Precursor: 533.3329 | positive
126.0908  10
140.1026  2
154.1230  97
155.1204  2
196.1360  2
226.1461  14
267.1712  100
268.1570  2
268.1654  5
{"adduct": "[2M+H]+", "formula": "C14H22N2O3", "smiles": "CC(=O)N1CC(C(=O)N2CCCOC3CCCC32)C1", "name": "1-{3-[(5aR,8aR)-octahydro-2H-cyclopenta[b][1,4]oxazepine-5-carbonyl]azetidin-1-yl}ethan-1-one", "instrument": "Bruker timsTOF Pro 2", "collision_energy": "stepped 20/40/60 eV", "ccs": "243.6"}
